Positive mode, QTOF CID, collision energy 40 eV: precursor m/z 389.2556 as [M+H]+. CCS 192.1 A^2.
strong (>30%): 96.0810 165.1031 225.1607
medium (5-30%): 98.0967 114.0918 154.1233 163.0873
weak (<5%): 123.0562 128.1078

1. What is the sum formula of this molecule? C21H32N4O3
2. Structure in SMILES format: CC(C(=O)NCC1CCCO1)N1CCC(Oc2cccnc2N2CCCC2)C1
